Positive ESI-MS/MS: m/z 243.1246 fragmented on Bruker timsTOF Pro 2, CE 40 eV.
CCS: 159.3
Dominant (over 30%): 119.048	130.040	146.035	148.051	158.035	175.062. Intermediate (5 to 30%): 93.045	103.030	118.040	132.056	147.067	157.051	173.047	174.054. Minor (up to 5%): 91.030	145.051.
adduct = [M+H]+
candidate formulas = C13H14N4O (+2.3 ppm), C11H19N2O2P (-4.5 ppm), C8H14F4N4 (+7.7 ppm), C12H18O5 (+7.8 ppm), C10H20F2O2S (+8.7 ppm); 13 CHNOPSFCl formulas within 10 ppm
formula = C13H14N4O
smiles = O=C(c1cnn2ccncc12)N1CCC12CCC2
name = 1-{pyrazolo[1,5-a]pyrazine-3-carbonyl}-1-azaspiro[3.3]heptane
